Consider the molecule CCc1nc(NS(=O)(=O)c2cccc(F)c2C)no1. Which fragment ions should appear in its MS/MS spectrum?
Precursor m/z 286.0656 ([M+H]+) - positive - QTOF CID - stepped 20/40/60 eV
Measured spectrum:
"m/z","RA (%)"
"109.045","100"
"286.066","65"
"166.078","47"
"83.030","31"
"230.040","16"
"124.057","10"
"151.054","10"
"173.007","8"
"188.018","7"
"151.067","6"
"212.030","5"
